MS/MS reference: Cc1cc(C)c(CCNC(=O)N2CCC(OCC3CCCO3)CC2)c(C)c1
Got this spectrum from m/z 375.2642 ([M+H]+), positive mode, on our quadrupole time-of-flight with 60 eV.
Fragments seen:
> Mz:147.117 | relInt:100
> Mz:84.082 | relInt:95
> Mz:119.086 | relInt:53
> Mz:145.102 | relInt:31
> Mz:132.094 | relInt:23
> Mz:117.070 | relInt:20
> Mz:105.071 | relInt:16
> Mz:91.055 | relInt:15
> Mz:115.056 | relInt:11
> Mz:131.086 | relInt:10
> Mz:116.062 | relInt:9
> Mz:99.056 | relInt:9
> Mz:85.066 | relInt:7
> Mz:130.078 | relInt:7
> Mz:93.072 | relInt:6
> Mz:79.056 | relInt:6
> Mz:110.062 | relInt:5
> Mz:107.087 | relInt:5
> Mz:82.067 | relInt:4
> Mz:129.070 | relInt:4
